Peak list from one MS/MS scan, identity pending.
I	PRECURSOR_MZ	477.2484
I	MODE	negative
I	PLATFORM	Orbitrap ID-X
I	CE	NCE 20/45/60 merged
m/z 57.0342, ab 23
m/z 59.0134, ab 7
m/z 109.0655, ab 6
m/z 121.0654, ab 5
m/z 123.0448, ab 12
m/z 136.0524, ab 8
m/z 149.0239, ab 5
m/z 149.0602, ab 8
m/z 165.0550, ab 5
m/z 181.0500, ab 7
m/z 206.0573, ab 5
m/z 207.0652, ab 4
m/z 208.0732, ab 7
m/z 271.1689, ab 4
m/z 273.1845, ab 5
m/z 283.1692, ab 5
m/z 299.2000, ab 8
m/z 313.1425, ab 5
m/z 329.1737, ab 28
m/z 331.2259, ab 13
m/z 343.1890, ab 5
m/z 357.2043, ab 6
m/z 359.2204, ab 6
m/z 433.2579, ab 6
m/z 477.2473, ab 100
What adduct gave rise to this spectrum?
[M-H]-
Assigned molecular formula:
C26H38O8
Structure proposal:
OC(=O)CCC1(C)C(C(C)(C)O)CCC2(C)C1CC(=C)C1(C)C(=O)C(C)(O)C(=O)C12C(=O)OC
